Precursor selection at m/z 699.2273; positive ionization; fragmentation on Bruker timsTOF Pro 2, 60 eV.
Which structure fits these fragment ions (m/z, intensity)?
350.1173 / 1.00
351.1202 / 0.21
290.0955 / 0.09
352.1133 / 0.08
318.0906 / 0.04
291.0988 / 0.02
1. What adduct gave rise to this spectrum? [2M+H]+
2. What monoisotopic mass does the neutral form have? 349.1096
3. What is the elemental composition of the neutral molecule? C16H19N3O4S
4. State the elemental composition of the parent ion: C32H39N6O8S2+
5. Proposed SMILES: COC(=O)C1CCc2nnc(-c3ccc(S(C)(=O)=O)cc3)n2CC1
6. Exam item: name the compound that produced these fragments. methyl 3-(4-methanesulfonylphenyl)-5H,6H,7H,8H,9H-[1,2,4]triazolo[4,3-a]azepine-7-carboxylate
